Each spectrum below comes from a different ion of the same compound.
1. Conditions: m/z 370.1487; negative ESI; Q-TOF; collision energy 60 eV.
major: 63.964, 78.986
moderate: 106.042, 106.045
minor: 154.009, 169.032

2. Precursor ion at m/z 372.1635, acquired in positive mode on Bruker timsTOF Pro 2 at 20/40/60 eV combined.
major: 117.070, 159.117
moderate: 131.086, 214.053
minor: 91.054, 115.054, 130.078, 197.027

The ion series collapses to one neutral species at 371.1560 from 370.1487 as [M-H]-; 371.1562 from 372.1635 as [M+H]+.
FORMULA: C21H25NO3S
FRAGMENTS: from the [M-H]- precursor, 78.986 CH3O2S-; 63.964 O2S-
SMILES: Cc1ccc(C(=O)NC(C)c2ccc3c(c2)CCCC3)cc1S(C)(=O)=O
